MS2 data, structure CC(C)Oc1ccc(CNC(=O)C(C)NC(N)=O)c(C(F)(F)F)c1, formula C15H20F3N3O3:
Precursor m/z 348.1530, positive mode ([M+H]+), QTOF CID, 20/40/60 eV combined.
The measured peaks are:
125.0407 ... 44 | 127.0365 ... 44 | 175.0373 ... 1000 [C8H6F3O+] | 217.0842 ... 241 [C11H12F3O+] | 305.1475 ... 59 [C14H20F3N2O2+]
Collision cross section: 184.2
